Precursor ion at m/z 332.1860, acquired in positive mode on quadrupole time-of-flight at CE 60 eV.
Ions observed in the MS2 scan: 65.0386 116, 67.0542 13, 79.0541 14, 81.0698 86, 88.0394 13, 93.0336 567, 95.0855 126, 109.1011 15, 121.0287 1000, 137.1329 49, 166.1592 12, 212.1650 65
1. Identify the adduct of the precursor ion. [M+H]+
2. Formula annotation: C19H25NO4
3. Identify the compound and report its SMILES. CC1(C)CC2CC(C)(CN2C(=O)COC(=O)c2ccc(O)cc2)C1
4. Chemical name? 2-oxo-2-{1,3,3-trimethyl-6-azabicyclo[3.2.1]octan-6-yl}ethyl 4-hydroxybenzoate
